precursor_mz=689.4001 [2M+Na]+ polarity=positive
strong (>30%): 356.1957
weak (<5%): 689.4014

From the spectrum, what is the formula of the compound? C18H27N3O3
Which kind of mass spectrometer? Bruker timsTOF Pro 2
Which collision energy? 20 eV
CCS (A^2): 271.4
